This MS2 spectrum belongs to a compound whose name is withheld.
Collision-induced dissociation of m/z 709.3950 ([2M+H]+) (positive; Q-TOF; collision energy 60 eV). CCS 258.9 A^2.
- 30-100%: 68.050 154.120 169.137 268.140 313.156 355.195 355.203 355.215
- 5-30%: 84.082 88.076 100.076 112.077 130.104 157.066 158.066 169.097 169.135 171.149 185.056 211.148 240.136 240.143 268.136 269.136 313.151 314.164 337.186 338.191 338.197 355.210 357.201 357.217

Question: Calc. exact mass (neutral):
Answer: 354.1943
Question: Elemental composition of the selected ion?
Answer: C42H53N4O6+
Question: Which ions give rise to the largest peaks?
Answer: 355.203 C21H27N2O3+; 313.156 C18H21N2O3+; 68.050 C4H6N+
Question: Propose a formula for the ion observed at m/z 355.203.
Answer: C21H27N2O3+
Question: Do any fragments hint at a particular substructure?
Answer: 100.076 = methylene-morpholinium
Question: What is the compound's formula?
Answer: C21H26N2O3
Question: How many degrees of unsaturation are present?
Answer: 10
Question: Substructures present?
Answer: amide; tertiary amine; benzene ring; morpholine; pyrrolidine
Question: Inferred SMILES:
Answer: CC1CN(C(=O)COc2ccc3ccccc3c2)CC1N1CCOCC1
